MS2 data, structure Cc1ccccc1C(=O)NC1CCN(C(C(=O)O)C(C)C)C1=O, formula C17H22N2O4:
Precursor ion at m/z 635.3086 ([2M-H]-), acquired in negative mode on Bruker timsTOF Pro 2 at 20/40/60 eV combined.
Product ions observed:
strong (>30%): 317.152 [C17H21N2O4-]
medium (5-30%): 134.061 [C8H8NO-] 273.160 [C16H21N2O2-]
